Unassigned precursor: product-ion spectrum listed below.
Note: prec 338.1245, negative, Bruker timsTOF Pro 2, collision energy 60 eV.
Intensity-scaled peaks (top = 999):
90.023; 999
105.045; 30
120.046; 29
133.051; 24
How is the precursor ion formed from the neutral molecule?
[M-H]-
Which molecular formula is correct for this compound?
C17H17N5O3
Write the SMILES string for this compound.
Cn1nnc2cc(C(=O)NCc3ccc4c(c3)OCCCO4)cnc21
